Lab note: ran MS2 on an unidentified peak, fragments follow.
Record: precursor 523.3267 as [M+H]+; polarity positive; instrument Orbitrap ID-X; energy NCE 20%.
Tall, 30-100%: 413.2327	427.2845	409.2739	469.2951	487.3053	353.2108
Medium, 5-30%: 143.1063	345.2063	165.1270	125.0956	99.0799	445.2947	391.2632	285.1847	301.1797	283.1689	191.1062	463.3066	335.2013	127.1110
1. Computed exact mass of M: 522.3193
2. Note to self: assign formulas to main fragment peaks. 487.3053 C29H43O6+, 469.2951 C29H41O5+, 427.2845 C27H39O4+, 413.2327 C25H33O5+, 409.2739 C27H37O3+, 353.2108 C23H29O3+, 345.2063 C21H29O4+, 143.1063 C8H15O2+
3. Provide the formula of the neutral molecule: C29H46O8
4. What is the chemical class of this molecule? Lipids and lipid-like molecules > Steroids and steroid derivatives
5. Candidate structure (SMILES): CC(=O)OC1CC2C(=O)C=C3C(CCC4(C)C(C(C)(O)C(O)CCC(C)(C)O)CCC34O)C2(C)CC1O
6. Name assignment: 3-O-Acetyl-20-hydroxyecdysone
